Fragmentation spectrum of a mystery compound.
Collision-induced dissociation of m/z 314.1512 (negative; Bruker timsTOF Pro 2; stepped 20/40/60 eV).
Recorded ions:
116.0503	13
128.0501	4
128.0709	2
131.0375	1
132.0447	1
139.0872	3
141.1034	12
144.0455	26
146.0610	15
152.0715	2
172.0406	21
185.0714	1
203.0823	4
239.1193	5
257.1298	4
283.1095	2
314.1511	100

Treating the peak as [M-H]- leaves a neutral of 314.1512 + 1.0073 = 315.1585 Da.
Neutral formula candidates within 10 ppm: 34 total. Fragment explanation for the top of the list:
C8H23FN7O3P +0.2 ppm, 87%
C17H21N3O3 +0.6 ppm, 91%
C10H21N9OS -1.6 ppm, 81%
C11H22N7O2P +3.9 ppm, 76%
C10H18FN9O2 +5.5 ppm, 76%
Record: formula C17H21N3O3; mass accuracy +0.6 ppm; RDBE 9; chosen by fragment support.
Assign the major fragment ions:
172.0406 C10H6NO2-, loss of C7H14N2O
146.0610 C9H8NO-, loss of C8H12N2O2
144.0455 C9H6NO-, loss of C8H14N2O2
141.1034 C7H13N2O-, loss of C10H7NO2
116.0503 C8H6N-, loss of C9H14N2O3
For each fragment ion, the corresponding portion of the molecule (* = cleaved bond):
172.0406 *C(=O)CC1C(=O)Nc2ccccc21
146.0610 *CC1C(=O)Nc2ccccc21
144.0455 *CC1C(=O)Nc2ccccc21
141.1034 *N1CCCCC1C(=O)NC
Correct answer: CNC(=O)C1CCCCN1C(=O)CC1C(=O)Nc2ccccc21 with formula C17H21N3O3
